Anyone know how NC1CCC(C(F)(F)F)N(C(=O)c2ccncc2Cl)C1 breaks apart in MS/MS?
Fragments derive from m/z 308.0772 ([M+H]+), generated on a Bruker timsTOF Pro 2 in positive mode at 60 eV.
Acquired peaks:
Minor: 80.0493,130.0467
Intermediate: 76.0188,78.0343,139.9903
Dominant: 84.9844,111.9953,114.0109
CCS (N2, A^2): 166.5
